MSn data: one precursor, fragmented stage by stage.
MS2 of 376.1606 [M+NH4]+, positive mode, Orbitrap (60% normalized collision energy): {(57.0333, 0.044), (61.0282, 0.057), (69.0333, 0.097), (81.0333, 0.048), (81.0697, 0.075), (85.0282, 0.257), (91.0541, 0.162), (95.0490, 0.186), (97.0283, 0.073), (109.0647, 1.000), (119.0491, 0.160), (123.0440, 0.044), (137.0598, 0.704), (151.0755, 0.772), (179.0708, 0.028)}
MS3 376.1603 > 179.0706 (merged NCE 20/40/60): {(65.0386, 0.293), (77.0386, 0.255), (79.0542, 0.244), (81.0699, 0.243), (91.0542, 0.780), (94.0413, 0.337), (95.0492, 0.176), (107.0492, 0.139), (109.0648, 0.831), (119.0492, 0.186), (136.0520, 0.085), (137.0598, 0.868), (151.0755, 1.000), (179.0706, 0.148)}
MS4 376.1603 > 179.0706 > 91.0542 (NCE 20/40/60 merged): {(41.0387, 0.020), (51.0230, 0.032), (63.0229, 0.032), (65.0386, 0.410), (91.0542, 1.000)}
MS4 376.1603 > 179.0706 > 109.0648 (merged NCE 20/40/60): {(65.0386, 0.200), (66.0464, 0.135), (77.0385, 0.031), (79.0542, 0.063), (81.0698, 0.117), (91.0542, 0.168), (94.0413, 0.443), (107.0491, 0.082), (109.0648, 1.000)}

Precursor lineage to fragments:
C16H26NO9+ -(C6H15NO6)-> C10H11O3+ -(C3H4O3)-> C7H7+
C16H26NO9+ -(C6H15NO6)-> C10H11O3+ -(C3H2O2)-> C7H9O+
- Empirical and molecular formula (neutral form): C16H22O9
- Which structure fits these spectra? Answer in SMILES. OC1C(CO)OC(Oc2cccc(CCC(=O)O)c2OC)C(O)C1O
